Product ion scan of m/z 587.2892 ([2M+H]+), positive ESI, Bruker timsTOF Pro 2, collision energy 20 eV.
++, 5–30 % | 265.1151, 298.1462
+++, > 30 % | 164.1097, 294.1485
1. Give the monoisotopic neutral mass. 293.1416
2. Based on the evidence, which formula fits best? C19H19NO2
3. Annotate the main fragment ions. 294.1485 C19H20NO2+
4. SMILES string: COc1ccc(C2(NC(=O)C3Cc4ccccc43)CC2)cc1
